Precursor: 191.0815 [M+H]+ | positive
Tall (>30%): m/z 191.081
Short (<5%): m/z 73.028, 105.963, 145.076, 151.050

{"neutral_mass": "190.0742", "formula": "C10H10N2O2", "precursor_ion": "C10H11N2O2+", "smiles": "Cc1ccc2ncn(CC(=O)O)c2c1", "name": "2-(6-methyl-1H-1,3-benzodiazol-1-yl)acetic acid", "instrument": "Orbitrap ID-X", "collision_energy": "NCE 20"}
